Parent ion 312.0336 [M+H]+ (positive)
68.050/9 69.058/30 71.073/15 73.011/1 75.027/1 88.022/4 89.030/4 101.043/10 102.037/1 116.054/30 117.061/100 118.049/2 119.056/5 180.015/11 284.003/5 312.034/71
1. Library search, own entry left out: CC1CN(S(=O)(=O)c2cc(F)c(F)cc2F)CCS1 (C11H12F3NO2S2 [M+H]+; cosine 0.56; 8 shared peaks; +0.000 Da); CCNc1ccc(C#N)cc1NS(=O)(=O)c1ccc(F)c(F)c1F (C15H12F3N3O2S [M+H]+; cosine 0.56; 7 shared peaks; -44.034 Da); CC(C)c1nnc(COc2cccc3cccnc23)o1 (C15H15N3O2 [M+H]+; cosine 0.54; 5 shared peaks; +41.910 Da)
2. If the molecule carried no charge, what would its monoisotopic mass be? 311.0262
3. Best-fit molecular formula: C11H12F3NO2S2
4. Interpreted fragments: 117.061 C5H11NS+, 116.054 C5H10NS+, 69.058 C4H7N+
5. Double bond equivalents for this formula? 5
6. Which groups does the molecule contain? sulfonamide, thioether, benzene ring, aryl fluoride
7. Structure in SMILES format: O=S(=O)(c1cc(F)c(F)cc1F)N1CCCSCC1
8. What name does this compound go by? 4-(2,4,5-trifluorobenzenesulfonyl)-1,4-thiazepane
9. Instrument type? Bruker timsTOF Pro 2
10. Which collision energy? 20 eV
11. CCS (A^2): 156.0
